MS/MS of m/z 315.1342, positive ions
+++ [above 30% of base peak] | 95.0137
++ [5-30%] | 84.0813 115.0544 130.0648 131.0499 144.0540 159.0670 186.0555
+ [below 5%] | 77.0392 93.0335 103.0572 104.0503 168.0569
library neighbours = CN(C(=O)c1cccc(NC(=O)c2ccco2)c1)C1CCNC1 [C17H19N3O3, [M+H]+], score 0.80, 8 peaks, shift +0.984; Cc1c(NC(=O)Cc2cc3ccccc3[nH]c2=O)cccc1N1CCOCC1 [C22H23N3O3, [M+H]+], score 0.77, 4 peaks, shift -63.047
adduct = [M+H]+
neutral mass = 314.1267
formula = C17H18N2O4
precursor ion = C17H19N2O4+
fragments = 186.0555 C11H8NO2+; 168.0569 C12H8O+; 131.0499 C9H7O+; 130.0648 C9H8N+; 115.0544 C9H7+; 95.0137 C5H3O2+; 93.0335 C6H5O+; 84.0813 C5H10N+
rdbe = 10
smiles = O=C(OCC1CCCN1)c1cccc(NC(=O)c2ccco2)c1
instrument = Bruker timsTOF Pro 2
collision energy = 60 eV
ccs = 178.5
